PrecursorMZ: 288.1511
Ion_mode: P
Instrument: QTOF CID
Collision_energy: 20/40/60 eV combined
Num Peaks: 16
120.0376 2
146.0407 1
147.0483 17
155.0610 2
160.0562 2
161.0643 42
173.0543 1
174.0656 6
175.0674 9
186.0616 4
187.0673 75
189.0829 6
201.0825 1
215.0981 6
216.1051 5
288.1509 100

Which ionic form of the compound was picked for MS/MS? [M+H]+. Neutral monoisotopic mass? 287.1434. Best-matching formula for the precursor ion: C16H19FN3O+. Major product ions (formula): 187.0673 C11H8FN2+, 175.0674 C10H8FN2+, 147.0483 C9H6FN+. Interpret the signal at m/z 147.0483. C9H6FN+. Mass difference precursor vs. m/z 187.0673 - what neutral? C5H11NO. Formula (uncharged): C16H18FN3O. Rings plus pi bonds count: 9. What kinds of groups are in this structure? amide, aniline nitrogen, benzene ring, pyridine, pyrrolidine, aryl fluoride. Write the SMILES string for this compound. CN(C)C(=O)C1CCCN1c1ccnc2cc(F)ccc12. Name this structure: 1-(7-fluoroquinolin-4-yl)-N,N-dimethylpyrrolidine-2-carboxamide.
